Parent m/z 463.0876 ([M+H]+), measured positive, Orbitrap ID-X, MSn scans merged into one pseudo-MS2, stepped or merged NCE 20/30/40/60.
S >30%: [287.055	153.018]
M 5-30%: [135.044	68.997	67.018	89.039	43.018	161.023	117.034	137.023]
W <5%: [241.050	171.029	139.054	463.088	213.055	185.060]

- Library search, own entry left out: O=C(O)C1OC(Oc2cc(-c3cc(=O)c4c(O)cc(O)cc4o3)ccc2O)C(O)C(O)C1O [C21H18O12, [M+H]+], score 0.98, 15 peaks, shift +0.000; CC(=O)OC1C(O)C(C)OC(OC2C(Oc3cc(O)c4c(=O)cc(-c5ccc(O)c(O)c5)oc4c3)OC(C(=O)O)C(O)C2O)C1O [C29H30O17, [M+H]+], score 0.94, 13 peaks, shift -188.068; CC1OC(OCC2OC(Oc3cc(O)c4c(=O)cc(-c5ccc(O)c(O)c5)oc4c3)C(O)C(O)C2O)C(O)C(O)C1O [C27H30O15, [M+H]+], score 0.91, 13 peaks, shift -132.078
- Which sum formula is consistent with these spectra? C21H18O12
- Major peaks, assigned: 287.055 C15H11O6+; 161.023 C9H5O3+; 153.018 C7H5O4+; 135.044 C8H7O2+; 117.034 C8H5O+; 68.997 C3HO2+; 67.018 C4H3O+; 43.018 C2H3O+
- Identify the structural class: Flavonoids / Flavonoid glycosides
- Which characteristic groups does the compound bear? carboxylic acid, phenol, alcohol, glycoside, benzene ring
- SMILES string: O=C(O)C1OC(Oc2cc(O)c3c(=O)cc(-c4ccc(O)c(O)c4)oc3c2)C(O)C(O)C1O
- Compound: Luteolin-7-glucuronide
